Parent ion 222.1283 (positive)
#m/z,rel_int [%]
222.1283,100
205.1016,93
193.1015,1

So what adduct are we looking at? [M+H]+. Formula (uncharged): C16H15N. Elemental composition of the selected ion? C16H16N+. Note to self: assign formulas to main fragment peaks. 205.1016 C16H13+. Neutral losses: H3N (ammonia) to 205.1016. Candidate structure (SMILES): CC12NC(Cc3ccccc31)c1ccccc12. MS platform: Orbitrap ID-X. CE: NCE 20.
